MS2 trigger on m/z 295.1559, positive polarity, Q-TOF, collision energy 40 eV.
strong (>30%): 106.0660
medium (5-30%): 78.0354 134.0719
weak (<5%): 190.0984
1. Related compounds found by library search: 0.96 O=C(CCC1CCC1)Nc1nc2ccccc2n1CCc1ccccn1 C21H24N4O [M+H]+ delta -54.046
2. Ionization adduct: [M+H]+
3. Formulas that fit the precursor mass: C17H18N4O (+1.9 ppm), C16H22O5 (+6.5 ppm), C14H22N4OS (-9.5 ppm), C14H28ClO2P (-9.9 ppm); 22 CHNOPSFCl formulas within 10 ppm
4. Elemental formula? C17H18N4O
5. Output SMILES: N(C(=O)CC)c1nc2ccccc2n1CCc1ccccn1
6. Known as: N-{1-[2-(pyridin-2-yl)ethyl]-1H-1,3-benzodiazol-2-yl}propanamide
